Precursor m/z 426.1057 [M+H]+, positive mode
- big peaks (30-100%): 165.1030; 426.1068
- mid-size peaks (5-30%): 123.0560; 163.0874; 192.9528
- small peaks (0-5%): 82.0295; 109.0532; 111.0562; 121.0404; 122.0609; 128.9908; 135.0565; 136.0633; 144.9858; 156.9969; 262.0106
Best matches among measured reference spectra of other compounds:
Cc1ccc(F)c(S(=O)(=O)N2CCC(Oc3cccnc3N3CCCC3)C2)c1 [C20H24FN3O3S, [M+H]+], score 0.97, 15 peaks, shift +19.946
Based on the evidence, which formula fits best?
C19H21ClFN3O3S
Assign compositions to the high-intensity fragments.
192.9528 C6H3ClFO2S+
What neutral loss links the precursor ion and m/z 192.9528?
C13H19N3O
Tentative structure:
C1CN(S(=O)(=O)c2ccc(Cl)cc2F)CC1Oc1cccnc1N1CCCC1
Which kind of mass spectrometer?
Bruker timsTOF Pro 2
CE:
stepped 20/40/60 eV
CCS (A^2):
191.6
